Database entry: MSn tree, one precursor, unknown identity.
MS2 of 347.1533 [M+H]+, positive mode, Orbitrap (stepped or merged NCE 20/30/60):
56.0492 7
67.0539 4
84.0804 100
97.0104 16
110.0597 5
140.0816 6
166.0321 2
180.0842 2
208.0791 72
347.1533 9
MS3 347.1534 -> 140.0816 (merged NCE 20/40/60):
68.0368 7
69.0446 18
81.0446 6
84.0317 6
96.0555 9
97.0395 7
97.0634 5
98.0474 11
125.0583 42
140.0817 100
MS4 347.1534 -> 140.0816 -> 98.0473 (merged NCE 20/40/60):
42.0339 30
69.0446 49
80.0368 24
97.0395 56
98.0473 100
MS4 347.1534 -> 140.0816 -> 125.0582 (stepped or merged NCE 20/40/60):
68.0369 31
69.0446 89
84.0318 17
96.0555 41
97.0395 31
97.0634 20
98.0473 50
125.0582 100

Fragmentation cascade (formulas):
C17H23N4O2S+ -(C11H13NOS)-> C6H10N3O+ -(C2H4N)-> C4H6N2O+
C17H23N4O2S+ -(C11H13NOS)-> C6H10N3O+ -(CH3)-> C5H7N3O+
Molecular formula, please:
C17H22N4O2S
Structure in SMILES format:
CN(C)c1nccnc1OC1CCCN(C(=O)Cc2cccs2)C1
